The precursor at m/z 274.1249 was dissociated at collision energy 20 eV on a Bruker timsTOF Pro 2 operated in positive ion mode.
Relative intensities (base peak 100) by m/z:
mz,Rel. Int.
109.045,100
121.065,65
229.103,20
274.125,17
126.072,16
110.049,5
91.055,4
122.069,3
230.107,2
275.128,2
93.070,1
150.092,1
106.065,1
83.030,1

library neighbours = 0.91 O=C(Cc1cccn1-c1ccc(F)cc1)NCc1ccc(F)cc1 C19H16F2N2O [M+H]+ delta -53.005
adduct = [M+H]+
candidate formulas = C13H17F2NO3 (-0.1 ppm), C7H18F2N5O2P (+3.7 ppm), C16H16FNO2 (+4.1 ppm); 20 CHNOPSFCl formulas within 10 ppm
formula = C16H16FNO2
fragments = 126.072 C7H9FN+, 121.065 C8H9O+, 109.045 C7H6F+, 91.055 C7H7+
diagnostic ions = 109.045 = fluorobenzyl; 91.055 = benzyl/tropylium
smiles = C(NC(=O)Cc1ccccc1OC)c1ccc(F)cc1
